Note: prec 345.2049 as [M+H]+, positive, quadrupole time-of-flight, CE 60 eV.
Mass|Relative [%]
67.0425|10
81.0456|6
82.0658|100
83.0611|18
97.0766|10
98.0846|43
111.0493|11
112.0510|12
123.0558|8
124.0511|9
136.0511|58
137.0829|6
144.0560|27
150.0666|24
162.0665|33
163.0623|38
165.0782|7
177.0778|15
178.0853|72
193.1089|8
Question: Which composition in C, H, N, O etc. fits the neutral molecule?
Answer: C17H24N6O2
Question: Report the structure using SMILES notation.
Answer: CC(C)Oc1nccnc1N1CCN(C)C(c2nc(C3CC3)no2)C1
Question: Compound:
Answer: 2-[3-(3-cyclopropyl-1,2,4-oxadiazol-5-yl)-4-methylpiperazin-1-yl]-3-(propan-2-yloxy)pyrazine
